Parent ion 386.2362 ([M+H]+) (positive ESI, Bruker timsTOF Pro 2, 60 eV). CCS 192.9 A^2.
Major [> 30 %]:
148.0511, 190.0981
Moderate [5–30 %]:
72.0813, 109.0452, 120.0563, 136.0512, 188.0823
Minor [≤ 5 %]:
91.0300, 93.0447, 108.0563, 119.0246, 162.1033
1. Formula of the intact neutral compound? C21H28FN5O
2. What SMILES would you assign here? N(C)(C)CCN(Cc1ccc(F)cc1)C(=O)Nc1cccnc1N1CCCC1
